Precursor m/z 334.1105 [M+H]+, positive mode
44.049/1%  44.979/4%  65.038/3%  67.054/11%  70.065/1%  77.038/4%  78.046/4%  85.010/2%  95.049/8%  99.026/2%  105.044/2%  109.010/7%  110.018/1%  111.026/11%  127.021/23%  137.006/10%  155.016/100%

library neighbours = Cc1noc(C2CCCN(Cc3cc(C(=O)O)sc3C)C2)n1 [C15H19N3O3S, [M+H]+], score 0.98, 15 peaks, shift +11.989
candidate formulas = C17H19NO4S (-0.8 ppm), C11H20N5O3PS (+2.3 ppm), C12H22F3NO2S2 (-3.5 ppm), C10H16FN7O3S (+3.9 ppm); 35 CHNOPSFCl formulas within 5 ppm
formula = C17H19NO4S
fragments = 155.016 C7H7O2S+; 137.006 C7H5OS+; 127.021 C6H7OS+; 111.026 C6H7S+; 109.010 C6H5S+; 95.049 C6H7O+; 77.038 C6H5+; 67.054 C5H7+
groups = carboxylic acid, tertiary amine, benzene ring, thiophene
smiles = Cc1sc(C(=O)O)cc1CN(C)CC1COc2ccccc2O1
instrument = Orbitrap ID-X
collision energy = 60% (normalized)
